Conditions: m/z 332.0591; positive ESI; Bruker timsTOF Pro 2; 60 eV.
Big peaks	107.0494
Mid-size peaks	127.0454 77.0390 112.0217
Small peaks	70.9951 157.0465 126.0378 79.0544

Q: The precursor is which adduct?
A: [M+H]+
Q: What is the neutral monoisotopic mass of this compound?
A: 331.0512
Q: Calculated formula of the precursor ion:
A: C14H16F2NO2S2+
Q: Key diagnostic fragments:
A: 107.0494 = hydroxybenzyl; 77.0390 = phenyl
Q: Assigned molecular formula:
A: C14H15F2NO2S2
Q: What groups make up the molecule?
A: benzene ring; thiazole
Q: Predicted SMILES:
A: CCc1nc(CS(=O)Cc2ccc(OC(F)F)cc2)cs1
